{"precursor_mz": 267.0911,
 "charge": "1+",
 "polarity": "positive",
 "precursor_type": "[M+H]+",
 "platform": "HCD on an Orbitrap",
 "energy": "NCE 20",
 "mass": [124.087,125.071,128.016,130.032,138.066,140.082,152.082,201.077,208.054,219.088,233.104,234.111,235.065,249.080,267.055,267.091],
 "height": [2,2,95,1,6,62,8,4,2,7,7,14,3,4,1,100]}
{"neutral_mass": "266.0837", "candidate_formulas": "C11H20ClO3P (-0.1 ppm), C11H14N4O2S (+0.3 ppm), C11H11F5N2 (-1.6 ppm), C10H16ClFN2O3 (+1.8 ppm); 12 CHNOPSFCl formulas within 5 ppm", "formula": "C11H14N4O2S", "fragments": "249.080 C11H13N4OS+; 152.082 C7H10N3O+; 140.082 C6H10N3O+; 138.066 C6H8N3O+; 128.016 C5H6NOS+", "rdbe": "7", "smiles": "COc1cc(CN(C)c2nccc(CO)n2)sn1"}
